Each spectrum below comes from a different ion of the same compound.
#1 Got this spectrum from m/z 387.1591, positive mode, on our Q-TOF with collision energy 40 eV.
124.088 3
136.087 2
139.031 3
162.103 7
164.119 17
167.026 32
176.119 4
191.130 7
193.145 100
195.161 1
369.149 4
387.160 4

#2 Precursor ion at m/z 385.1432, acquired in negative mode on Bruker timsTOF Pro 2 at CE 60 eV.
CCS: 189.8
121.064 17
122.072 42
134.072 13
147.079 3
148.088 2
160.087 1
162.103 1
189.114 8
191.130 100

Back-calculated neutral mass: 386.1518 from 387.1591 as [M+H]+, 386.1505 from 385.1432 as [M-H]-.
1. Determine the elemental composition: C20H23ClN4O2
2. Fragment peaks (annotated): from the [M-H]- precursor, 191.130 C10H15N4-, 189.114 C10H13N4-, 134.072 C7H8N3-, 122.072 C6H8N3-, 121.064 C8H9O-
3. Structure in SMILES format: O=C(Cc1cc(Cl)cc2c1OCC2)N1CCCC(c2n[nH]c(C3CC3)n2)C1
